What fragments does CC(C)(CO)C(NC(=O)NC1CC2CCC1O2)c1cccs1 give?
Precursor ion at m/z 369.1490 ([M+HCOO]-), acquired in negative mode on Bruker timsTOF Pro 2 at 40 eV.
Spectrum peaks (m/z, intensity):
82.998 <5> | 100.077 <7> C5H10NO- | 154.069 <100> C8H12NS- | 180.049 <9> C9H10NOS- | 184.080 <21> C9H14NOS- | 209.130 <71> C11H17N2O2- | 210.059 <7> C10H12NO2S- | 275.122 <3> C15H19N2OS- | 323.143 <27> C16H23N2O3S-
